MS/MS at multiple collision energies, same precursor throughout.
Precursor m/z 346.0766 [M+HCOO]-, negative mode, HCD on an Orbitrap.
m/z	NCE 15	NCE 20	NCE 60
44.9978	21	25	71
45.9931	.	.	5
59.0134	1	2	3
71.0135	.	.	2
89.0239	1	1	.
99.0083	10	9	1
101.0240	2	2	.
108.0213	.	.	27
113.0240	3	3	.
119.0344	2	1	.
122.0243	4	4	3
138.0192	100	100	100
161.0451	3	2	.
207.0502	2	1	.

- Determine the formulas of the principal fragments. 138.0192 C6H4NO3-; 108.0213 C6H4O2-; 99.0083 C4H3O3-; 44.9978 CHO2-
- Which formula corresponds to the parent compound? C12H15NO8
- Proposed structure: O=[N+]([O-])c1ccccc1OC1OC(CO)C(O)C(O)C1O
